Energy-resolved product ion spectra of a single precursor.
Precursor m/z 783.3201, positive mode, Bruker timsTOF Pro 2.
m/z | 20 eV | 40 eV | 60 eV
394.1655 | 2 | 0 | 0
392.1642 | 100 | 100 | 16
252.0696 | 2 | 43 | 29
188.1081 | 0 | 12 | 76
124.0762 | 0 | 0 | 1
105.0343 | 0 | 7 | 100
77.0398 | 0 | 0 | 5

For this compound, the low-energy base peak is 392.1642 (C19H26N3O4S+) and the high-energy base peak is 105.0343 (C7H5O+).
Adduct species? [2M+H]+
Formula: C19H25N3O4S
Proposed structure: CC(C)c1cc(CNS(=O)(=O)C2CCCN(C(=O)c3ccccc3)C2)on1
Annotated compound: 1-benzoyl-N-{[3-(propan-2-yl)-1,2-oxazol-5-yl]methyl}piperidine-3-sulfonamide
